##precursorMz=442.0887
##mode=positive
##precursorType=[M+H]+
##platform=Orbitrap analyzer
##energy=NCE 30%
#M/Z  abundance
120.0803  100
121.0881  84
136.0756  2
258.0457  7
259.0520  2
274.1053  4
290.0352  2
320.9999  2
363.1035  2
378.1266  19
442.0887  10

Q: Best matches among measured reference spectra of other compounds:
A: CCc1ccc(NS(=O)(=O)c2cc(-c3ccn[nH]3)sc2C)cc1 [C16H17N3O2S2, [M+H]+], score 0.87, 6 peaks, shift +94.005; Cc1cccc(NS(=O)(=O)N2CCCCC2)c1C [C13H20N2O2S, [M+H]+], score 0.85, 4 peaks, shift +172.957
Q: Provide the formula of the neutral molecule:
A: C21H19N3O4S2
Q: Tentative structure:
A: c12ccccc1C(Nc1ccc(S(=O)(=O)Nc3cc(C)ccc3C)cc1)=NS2(=O)=O
Q: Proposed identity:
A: N-(2,5-dimethylphenyl)-4-[(1,1-dioxido-1,2-benzisothiazol-3-yl)amino]benzenesulfonamide
